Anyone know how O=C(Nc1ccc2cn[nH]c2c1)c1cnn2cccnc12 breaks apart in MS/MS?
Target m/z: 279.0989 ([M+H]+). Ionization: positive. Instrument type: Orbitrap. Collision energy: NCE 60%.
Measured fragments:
146.0347; 100 / 164.0454; 85 / 109.0394; 14 / 118.0397; 9 / 136.0504; 7 / 108.0553; 6 / 56.0492; 5 / 134.0711; 3
